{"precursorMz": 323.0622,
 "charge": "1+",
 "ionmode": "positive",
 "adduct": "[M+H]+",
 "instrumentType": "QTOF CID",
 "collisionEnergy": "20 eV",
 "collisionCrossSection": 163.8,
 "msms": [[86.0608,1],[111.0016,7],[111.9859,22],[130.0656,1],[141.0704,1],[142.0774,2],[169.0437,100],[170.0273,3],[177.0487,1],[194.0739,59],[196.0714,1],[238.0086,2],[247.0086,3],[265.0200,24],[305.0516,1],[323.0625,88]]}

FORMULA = C15H15ClN2O2S
RDBE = 9
NAME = 2-(3-chlorophenyl)-5-methyl-4-(1,3-thiazole-4-carbonyl)morpholine
SMILES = CC1COC(c2cccc(Cl)c2)CN1C(=O)c1cscn1
